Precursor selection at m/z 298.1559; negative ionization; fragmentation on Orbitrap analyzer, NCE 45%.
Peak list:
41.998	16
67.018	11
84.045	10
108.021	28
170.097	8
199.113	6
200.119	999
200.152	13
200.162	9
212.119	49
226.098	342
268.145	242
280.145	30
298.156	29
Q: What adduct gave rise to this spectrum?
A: [M-H]-
Q: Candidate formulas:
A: C17H21N3O2 (-0.7 ppm), C14H25ClF3N (+1.4 ppm), C12H21F4N3O (+3.7 ppm), C10H18FN9O (+4.5 ppm), C14H22FN3O3 (-4.5 ppm); 12 CHNOPSFCl formulas within 5 ppm
Q: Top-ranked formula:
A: C17H21N3O2
Q: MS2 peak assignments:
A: 280.145 C17H18N3O-, 268.145 C16H18N3O-, 226.098 C13H12N3O-, 212.119 C13H14N3-, 200.119 C12H14N3-
Q: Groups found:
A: amide, benzene ring, pyrazole
Q: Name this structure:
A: N-[3-(2,4,5-trimethylphenyl)-1H-pyrazol-5-yl]oxolane-3-carboxamide
Q: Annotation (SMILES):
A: Cc1cc(C)c(-c2cc(NC(=O)C3CCOC3)n[nH]2)cc1C
